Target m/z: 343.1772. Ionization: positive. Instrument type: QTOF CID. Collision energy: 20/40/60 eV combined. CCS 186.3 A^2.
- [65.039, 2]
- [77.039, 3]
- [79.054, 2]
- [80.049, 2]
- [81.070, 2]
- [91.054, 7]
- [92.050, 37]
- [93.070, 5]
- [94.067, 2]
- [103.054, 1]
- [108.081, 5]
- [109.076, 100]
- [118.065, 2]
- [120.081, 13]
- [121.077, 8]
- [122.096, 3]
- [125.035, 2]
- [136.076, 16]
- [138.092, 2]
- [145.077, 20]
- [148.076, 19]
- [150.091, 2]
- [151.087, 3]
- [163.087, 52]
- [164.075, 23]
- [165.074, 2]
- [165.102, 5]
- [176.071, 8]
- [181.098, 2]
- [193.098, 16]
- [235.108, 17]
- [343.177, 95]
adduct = [M+H]+
formula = C18H22N4O3
precursor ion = C18H23N4O3+
fragments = 163.087 C9H11N2O+, 109.076 C6H9N2+, 92.050 C6H6N+
smiles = Cc1cccc(NC(=O)CCNC(=O)c2noc3c2CCCCC3)n1
